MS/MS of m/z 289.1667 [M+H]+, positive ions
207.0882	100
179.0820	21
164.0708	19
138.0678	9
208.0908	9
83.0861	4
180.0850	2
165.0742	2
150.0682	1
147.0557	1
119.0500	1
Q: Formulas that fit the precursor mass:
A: C7H22ClFN8O (+1.8 ppm), C15H20N4O2 (+2.8 ppm), C13H25N2O3P (-3.0 ppm); 16 CHNOPSFCl formulas within 10 ppm
Q: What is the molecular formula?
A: C15H20N4O2
Q: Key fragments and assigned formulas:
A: 207.0882 C9H11N4O2+, 83.0861 C6H11+
Q: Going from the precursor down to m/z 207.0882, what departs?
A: C6H10
Q: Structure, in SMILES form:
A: COc1ccc(-c2nnn(CC3(C)CCC3)n2)cc1OC
Q: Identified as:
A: 5-(3,4-dimethoxyphenyl)-2-[(1-methylcyclobutyl)methyl]-2H-1,2,3,4-tetrazole
Q: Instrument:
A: Bruker timsTOF Pro 2
Q: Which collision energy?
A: 20 eV
